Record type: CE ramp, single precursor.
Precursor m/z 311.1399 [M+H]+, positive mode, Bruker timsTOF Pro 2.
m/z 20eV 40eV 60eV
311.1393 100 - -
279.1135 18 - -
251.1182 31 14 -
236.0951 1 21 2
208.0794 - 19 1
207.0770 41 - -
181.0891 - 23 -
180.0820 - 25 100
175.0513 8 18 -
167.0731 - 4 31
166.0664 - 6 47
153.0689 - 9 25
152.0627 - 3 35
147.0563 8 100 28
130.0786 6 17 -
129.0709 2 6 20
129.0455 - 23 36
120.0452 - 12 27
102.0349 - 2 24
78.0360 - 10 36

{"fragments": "279.1135 C17H15N2O2+; 251.1182 C16H15N2O+; 236.0951 C15H12N2O+; 207.0770 C10H11N2O3+; 175.0513 C9H7N2O2+; 147.0563 C8H7N2O+; 130.0786 C10H10+; 129.0709 C10H9+", "formula": "C18H18N2O3", "smiles": "COC(=O)c1ccc(C(=O)NC2CCC2c2ccccc2)cn1"}
